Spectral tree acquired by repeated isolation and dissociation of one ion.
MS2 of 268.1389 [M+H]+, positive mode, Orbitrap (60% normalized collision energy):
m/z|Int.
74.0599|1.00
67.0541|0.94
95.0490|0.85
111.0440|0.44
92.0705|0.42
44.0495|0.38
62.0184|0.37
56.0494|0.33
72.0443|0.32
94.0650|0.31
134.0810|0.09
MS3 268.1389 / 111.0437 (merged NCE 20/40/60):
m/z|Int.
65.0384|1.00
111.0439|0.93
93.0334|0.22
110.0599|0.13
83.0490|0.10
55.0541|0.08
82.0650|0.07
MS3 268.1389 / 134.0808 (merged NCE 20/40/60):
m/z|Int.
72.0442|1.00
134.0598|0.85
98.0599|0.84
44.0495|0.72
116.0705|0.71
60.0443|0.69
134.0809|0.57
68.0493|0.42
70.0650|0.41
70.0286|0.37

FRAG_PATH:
C10H22NO7+, minus C4H15NO5 gives C6H7O2+
C10H22NO7+, minus C5H10O4 gives C5H12NO3+
formula: C10H21NO7
class: Organic oxygen compounds > Organooxygen compounds > Alcohols and polyols
smiles: C1(O)C(O)C(O)C(NC(CO)CO)CC1(O)CO
name: voglibose
